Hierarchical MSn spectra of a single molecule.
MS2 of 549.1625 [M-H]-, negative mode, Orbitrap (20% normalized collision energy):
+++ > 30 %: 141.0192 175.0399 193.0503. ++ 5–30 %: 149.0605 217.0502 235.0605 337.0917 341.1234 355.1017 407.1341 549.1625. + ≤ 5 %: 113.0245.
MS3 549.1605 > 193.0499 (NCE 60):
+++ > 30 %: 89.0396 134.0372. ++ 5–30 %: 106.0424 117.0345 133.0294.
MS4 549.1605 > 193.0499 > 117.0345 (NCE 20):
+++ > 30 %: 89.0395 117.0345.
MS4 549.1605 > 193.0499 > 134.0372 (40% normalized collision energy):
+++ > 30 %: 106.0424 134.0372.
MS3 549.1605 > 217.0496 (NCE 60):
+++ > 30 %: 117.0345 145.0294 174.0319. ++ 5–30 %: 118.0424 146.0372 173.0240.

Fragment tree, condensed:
C26H29O13- -(C16H20O9)-> C10H9O4- -(C2H4O3)-> C8H5O-
C26H29O13- -(C16H20O9)-> C10H9O4- -(C2H3O2)-> C8H6O2-
C26H29O13- -(C14H20O9)-> C12H9O4-
Formula: C26H30O13
Can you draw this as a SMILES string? C=CC1C(OC2OC(CO)C(O)C(OC(=O)C=Cc3ccc(O)c(OC)c3)C2O)OC=C2C(=O)OCCC21O
